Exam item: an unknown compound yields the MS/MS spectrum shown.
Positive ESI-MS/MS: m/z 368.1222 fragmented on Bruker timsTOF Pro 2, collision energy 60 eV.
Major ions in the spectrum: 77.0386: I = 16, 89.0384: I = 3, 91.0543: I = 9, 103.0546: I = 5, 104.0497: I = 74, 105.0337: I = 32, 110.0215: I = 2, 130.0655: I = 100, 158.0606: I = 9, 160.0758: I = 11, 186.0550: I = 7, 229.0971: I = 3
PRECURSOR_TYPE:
[M+H]+
Monoisotopic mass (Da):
367.1144
Mass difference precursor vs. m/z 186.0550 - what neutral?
C6H9F3N2O
Identify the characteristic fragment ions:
77.0386 = phenyl
Based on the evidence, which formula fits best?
C17H16F3N3O3
Sum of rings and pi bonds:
10
Moieties:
amide; lactam; benzene ring; trifluoromethyl
Any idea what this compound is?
4-methyl-N-[2-oxo-1-(2,2,2-trifluoroethyl)pyrrolidin-3-yl]-2-phenyl-1,3-oxazole-5-carboxamide
Identify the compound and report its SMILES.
c1ccccc1-c1nc(C)c(C(=O)NC2CCN(CC(F)(F)F)C2=O)o1
